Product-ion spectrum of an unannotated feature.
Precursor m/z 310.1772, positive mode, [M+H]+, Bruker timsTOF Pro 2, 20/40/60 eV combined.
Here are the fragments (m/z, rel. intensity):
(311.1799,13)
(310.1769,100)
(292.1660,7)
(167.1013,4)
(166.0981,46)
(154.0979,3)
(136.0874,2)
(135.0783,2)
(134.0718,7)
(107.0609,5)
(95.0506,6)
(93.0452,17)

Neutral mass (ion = [M+H]+): 310.1772 - 1.0073 = 309.1699 Da.
Considering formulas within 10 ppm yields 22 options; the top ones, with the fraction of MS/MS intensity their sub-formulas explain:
C13H28NO5P -1.9 ppm, 78%
C15H23N3O4 +3.5 ppm, 88%
C13H20FN7O -4.6 ppm, 85%
C15H26ClF2NO +9.1 ppm, 79%
C14H26F2NO2P +9.7 ppm, 86%
Since C15H23N3O4 explains more fragment intensity than any rival, it was chosen (+3.5 ppm, RDBE 6).
Top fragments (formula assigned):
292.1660 C15H22N3O3+, loss of water (H2O)
166.0981 C8H12N3O+, loss of C7H12O3
134.0718 C7H8N3+, loss of C8H16O4
107.0609 C6H7N2+, loss of C9H17NO4
95.0506 C6H7O+, loss of C9H17N3O3
93.0452 C5H5N2+, loss of C10H19NO4
Here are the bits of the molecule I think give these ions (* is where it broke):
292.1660 *C(=O)C(CNc1cc(C)nc(COC)n1)C1CCOCC1
166.0981 *CNc1cc(C)nc(COC)n1
134.0718 *CNc1cc(C)nc(C*)n1
107.0609 *Cc1nc(*)cc(C)n1
Note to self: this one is COCc1nc(C)cc(NCC(C(=O)O)C2CCOCC2)n1, C15H23N3O4.
